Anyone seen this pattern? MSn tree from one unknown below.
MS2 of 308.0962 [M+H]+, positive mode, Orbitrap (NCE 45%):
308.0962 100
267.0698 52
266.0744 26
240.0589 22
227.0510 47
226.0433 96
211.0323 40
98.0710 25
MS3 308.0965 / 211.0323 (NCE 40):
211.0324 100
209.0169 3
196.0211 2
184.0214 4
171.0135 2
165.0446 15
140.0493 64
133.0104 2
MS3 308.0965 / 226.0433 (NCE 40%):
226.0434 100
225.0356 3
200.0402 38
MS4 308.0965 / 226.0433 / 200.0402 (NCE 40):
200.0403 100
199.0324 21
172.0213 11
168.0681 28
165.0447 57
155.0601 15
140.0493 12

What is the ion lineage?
C16H14N5S+, minus C4H7N3 gives C12H7N2S+
1. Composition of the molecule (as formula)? C16H13N5S
2. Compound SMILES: Cc1cc(N)n(-c2ncnc3scc(-c4ccccc4)c23)n1
